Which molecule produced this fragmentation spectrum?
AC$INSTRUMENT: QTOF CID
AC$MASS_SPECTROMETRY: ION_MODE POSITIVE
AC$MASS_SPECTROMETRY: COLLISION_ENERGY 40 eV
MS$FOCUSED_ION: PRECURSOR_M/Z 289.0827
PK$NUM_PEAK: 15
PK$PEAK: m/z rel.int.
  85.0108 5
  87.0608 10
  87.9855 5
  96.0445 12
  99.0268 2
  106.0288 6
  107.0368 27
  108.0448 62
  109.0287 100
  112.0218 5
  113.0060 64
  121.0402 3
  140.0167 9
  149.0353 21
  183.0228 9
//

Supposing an [M+H]+ ion, M works out to 289.0827 - 1.0073 = 288.0754 Da.
Accurate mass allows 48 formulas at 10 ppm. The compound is C12H14F2N2O2S (+3.5 ppm, 6 rings plus double bonds).
Interpreting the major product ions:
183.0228 C7H7N2O2S+, loss of C5H8F2
149.0353 C7H5N2O2+, loss of C5H10F2S
87.0608 C5H8F+, loss of C7H7FN2O2S
Proposed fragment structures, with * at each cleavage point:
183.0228 *Sc1nnc(-c2ccoc2C)o1
149.0353 *c1nnc(-c2ccoc2C)o1
Annotation: CCC(F)(F)CCSc1nnc(-c2ccoc2C)o1, C12H14F2N2O2S
